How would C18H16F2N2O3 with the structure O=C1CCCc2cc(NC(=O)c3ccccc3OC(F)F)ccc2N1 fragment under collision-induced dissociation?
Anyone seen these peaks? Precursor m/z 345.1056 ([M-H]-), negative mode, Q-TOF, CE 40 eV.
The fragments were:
93.0349   5 <C6H5O->; 159.0567   2 <C9H7N2O->; 175.0883   33 <C10H11N2O->; 201.0674   7 <C11H9N2O2->; 295.1090   100 <C17H15N2O3->
Collision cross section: 182.4
